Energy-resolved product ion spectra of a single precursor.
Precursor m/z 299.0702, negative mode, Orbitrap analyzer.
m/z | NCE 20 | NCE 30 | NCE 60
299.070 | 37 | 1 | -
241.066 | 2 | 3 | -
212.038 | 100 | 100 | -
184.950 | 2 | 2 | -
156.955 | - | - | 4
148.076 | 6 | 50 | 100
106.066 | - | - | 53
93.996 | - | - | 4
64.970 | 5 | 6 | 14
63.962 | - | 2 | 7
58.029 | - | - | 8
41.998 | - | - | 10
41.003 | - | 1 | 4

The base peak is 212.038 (C9H10NO3S-) when the collision energy is low and 148.076 (C9H10NO-) when it is high.
Precursor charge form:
[M-H]-
MS2 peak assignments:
212.038 C9H10NO3S-, 148.076 C9H10NO-, 106.066 C7H8N-, 64.970 HO2S-, 41.998 CNO-
Deduce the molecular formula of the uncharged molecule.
C12H16N2O5S
Propose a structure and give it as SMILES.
CC(=O)Nc1ccc(C)c(S(=O)(=O)N(C)CC(=O)O)c1
